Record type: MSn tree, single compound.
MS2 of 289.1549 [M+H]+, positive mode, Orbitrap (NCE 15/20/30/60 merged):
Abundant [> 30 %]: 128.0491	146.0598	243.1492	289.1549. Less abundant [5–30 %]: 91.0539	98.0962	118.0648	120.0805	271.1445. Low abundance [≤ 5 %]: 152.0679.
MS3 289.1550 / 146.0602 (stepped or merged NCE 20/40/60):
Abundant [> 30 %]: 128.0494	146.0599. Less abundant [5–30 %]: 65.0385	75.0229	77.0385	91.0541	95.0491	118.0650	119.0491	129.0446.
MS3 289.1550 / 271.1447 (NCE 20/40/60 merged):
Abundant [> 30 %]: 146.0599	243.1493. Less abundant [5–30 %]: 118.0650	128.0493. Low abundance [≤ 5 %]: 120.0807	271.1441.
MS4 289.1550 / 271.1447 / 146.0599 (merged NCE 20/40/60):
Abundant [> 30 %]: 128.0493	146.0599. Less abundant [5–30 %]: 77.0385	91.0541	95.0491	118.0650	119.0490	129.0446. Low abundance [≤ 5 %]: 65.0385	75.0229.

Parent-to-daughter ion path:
C16H21N2O3+, minus C7H13NO2 gives C9H8NO+
C16H21N2O3+, minus H2O gives C16H19N2O2+, minus C7H11NO gives C9H8NO+
FORMULA: C16H20N2O3
SMILES: O=C(NC1(C(=O)O)CCCCC1)N1CCc2ccccc21
